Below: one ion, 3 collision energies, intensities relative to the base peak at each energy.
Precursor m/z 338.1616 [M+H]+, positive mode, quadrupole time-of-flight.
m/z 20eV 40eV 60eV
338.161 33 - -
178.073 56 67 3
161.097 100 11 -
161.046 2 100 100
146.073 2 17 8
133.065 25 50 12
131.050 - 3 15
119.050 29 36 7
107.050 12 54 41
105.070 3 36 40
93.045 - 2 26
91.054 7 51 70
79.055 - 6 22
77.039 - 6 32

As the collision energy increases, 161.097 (C11H13O+) gives way to 161.046 (C7H5N4O+) as the dominant ion.
Assign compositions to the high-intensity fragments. 178.073 C7H8N5O+, 161.097 C11H13O+, 161.046 C7H5N4O+, 133.065 C9H9O+, 131.050 C9H7O+, 119.050 C8H7O+, 107.050 C7H7O+, 105.070 C8H9+. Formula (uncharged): C18H19N5O2. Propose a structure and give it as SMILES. Cc1ccnc2nc(C(=O)NCc3ccccc3OC3CCC3)nn12. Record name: N-[(2-cyclobutoxyphenyl)methyl]-7-methyl-[1,2,4]triazolo[1,5-a]pyrimidine-2-carboxamide.
